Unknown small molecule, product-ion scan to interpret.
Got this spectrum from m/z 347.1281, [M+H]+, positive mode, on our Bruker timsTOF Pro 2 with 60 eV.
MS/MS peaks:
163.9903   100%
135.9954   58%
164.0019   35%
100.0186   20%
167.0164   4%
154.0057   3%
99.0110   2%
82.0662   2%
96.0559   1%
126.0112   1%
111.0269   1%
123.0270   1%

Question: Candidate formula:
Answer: C17H19ClN4O2
Question: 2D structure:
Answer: CC(C)N1C(=O)NC2CN(C(=O)c3cc(C#N)ccc3Cl)CCC21
